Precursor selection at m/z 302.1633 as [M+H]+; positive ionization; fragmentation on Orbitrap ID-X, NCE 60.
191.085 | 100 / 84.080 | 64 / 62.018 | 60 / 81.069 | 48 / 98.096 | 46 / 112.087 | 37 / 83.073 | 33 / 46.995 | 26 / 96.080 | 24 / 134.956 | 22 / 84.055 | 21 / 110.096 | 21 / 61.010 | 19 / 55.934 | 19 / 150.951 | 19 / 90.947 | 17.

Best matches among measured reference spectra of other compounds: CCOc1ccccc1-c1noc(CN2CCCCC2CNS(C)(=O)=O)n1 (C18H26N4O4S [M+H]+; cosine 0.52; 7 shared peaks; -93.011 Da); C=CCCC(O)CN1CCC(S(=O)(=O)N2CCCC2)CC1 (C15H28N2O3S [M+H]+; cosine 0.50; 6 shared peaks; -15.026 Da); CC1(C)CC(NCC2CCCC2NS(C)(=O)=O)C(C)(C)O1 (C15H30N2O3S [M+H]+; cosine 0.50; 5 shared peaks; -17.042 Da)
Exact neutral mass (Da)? 301.1572
Suggest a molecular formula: C12H23N5O2S
PRECURSOR_FORMULA: C12H24N5O2S+
Which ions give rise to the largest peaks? 191.085 C7H15N2O2S+; 84.080 C5H10N+; 62.018 C2H6S+
Can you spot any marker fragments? 84.080 = tetrahydropyridinium (piperidine type)
What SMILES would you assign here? c1(C)nnc(CN2CCCCC2CS(N)(=O)=O)n1CC
